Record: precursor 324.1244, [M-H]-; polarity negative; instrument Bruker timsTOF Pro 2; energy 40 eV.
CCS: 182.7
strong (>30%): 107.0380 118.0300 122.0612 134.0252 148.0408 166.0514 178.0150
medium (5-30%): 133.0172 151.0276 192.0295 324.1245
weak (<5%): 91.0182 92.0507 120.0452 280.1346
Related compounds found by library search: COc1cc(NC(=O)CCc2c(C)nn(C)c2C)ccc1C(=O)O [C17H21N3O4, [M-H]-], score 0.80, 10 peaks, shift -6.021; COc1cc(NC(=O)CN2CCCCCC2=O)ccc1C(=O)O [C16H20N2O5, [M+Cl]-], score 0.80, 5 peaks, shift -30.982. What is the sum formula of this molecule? C19H19NO4. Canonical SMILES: COc1cc(NC(=O)C2CCCc3ccccc32)ccc1C(=O)O. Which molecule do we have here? 2-methoxy-4-(1,2,3,4-tetrahydronaphthalene-1-amido)benzoic acid.
